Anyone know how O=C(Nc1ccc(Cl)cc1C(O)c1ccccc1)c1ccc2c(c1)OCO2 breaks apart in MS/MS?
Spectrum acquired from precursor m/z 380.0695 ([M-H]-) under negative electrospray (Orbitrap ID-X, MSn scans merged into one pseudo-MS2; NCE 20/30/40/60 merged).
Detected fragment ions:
# intense, over 30%
165.0188 121.0296 91.0189 65.0032
# moderate, 5 to 30%
380.0684 274.0274 109.0294 93.0344 63.0240 41.0031
# faint, up to 5%
151.9906 108.0218
